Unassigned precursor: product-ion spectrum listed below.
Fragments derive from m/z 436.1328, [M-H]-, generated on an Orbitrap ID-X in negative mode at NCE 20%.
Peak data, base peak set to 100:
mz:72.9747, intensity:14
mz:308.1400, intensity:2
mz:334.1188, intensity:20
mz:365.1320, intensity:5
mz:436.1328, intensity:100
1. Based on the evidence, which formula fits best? C23H23N3O4S
2. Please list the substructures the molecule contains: amide; methoxy; thioether; benzene ring; indole
3. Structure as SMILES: COc1ccc2[nH]cc(CCNC(=O)c3ccc(NC(=O)C4=CSCCO4)cc3)c2c1
4. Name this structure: N-(4-{[2-(5-METHOXY-1H-INDOL-3-YL)ETHYL]CARBAMOYL}PHENYL)-5,6-DIHYDRO-1,4-OXATHIINE-2-CARBOXAMIDE
